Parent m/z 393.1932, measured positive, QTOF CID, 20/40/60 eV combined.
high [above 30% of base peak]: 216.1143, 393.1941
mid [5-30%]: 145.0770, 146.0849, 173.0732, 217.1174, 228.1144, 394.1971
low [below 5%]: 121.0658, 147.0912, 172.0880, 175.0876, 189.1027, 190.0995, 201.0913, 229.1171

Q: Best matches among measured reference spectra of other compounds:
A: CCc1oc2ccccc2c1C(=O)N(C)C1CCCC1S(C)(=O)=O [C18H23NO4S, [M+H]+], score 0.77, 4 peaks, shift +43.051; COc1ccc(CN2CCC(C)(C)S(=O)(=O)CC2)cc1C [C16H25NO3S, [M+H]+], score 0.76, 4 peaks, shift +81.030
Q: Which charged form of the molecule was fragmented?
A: [M+H]+
Q: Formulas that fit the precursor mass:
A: C19H31ClF2N2S (-1.4 ppm), C22H24N4O3 (+2.8 ppm), C20H26F2N4S (+3.3 ppm); 87 CHNOPSFCl formulas within 10 ppm
Q: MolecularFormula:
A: C22H24N4O3
Q: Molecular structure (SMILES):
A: COc1ccc(CN2CCC(NC(=O)c3ccc4nc(C)n(C)c4c3)C2=O)cc1
